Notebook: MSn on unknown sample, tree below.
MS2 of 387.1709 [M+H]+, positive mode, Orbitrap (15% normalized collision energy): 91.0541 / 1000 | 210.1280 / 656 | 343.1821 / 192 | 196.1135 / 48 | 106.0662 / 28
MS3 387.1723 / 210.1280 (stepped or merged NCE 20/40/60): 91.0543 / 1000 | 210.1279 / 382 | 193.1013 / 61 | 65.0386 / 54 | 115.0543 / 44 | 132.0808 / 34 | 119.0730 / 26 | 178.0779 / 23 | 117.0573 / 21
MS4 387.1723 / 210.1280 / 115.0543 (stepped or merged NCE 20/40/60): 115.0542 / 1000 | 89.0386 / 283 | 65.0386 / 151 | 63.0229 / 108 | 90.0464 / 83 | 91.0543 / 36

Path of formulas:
C21H24FN2O4+, minus C6H8FNO4 gives C15H16N+, minus C6H9N gives C9H7+
What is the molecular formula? C21H23FN2O4
SMILES: CC(NC(=O)C(Cc1ccccc1)NC(=O)OCc1ccccc1)C(=O)CF
